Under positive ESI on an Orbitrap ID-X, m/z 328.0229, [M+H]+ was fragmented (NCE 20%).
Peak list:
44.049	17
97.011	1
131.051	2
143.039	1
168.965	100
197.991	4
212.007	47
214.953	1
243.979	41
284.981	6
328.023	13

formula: C11H14BrN5S
smiles: Cn1nnnc1SCCNCc1ccc(Br)cc1
name: N-(4-bromobenzyl)-2-[(1-methyl-1H-tetrazol-5-yl)sulfanyl]ethanamine
